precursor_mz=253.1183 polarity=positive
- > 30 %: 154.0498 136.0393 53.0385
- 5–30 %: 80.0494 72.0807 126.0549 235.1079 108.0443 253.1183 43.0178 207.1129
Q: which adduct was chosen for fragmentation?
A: [M+H]+
Q: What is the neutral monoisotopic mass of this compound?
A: 252.1110
Q: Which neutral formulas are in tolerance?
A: C12H16N2O4 (+0.1 ppm), C10H18F2N2OS (+0.9 ppm), C12H22ClFS (-1.8 ppm), C7H17ClN6O2 (+3.5 ppm), C9H17FN2O5 (-4.5 ppm)
Q: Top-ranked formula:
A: C12H16N2O4
Q: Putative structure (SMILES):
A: c1(C(=O)N(CCC)CC(=O)O)ccc(C)[nH]c1=O
Q: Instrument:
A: Orbitrap ID-X, MSn scans merged into one pseudo-MS2
Q: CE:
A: stepped or merged NCE 15/20/40/60
